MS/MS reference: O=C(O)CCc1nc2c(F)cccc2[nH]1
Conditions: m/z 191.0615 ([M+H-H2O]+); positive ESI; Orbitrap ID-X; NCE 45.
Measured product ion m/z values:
+++, over 30%: m/z 149.0508 [C8H6FN2+] 163.0666 [C9H8FN2+]
++, 5 to 30%: m/z 110.0398 191.0617 [C10H8FN2O+]
+, up to 5%: m/z 55.0176 [C3H3O+] 83.0287 122.0398 137.0509 [C7H6FN2+] 143.0604 [C9H7N2+] 147.0549
